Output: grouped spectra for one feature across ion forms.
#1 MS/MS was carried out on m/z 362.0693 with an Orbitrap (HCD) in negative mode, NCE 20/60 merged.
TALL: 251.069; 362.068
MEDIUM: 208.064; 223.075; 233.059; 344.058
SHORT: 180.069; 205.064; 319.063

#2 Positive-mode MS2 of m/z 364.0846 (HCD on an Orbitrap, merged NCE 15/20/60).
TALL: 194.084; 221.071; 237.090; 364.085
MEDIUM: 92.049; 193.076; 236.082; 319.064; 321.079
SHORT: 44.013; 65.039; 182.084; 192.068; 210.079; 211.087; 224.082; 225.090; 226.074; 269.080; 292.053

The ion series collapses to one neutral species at 363.0766 from 362.0693 as [M-H]-; 363.0773 from 364.0846 as [M+H]+.
1. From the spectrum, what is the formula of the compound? C20H14ClN3O2
2. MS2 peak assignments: from the [M-H]- precursor, 344.058 C20H11ClN3O-; 319.063 C19H12ClN2O-; 251.069 C14H9N3O2-; 223.075 C13H9N3O-
3. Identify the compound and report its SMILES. c1cc(C(N)=O)cc2[nH]c(-c3ccc(Oc4ccc(Cl)cc4)cc3)nc12
